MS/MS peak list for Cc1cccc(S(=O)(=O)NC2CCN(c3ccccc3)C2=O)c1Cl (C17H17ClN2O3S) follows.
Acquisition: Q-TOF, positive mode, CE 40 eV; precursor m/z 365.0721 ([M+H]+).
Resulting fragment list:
strong (>30%): 106.0655 125.0156 172.9826
medium (5-30%): 77.0390 89.0393 104.0500 105.0577 109.0111 130.0653 131.0731 132.0810 144.9877 146.0477 153.0215 160.0762 188.9779
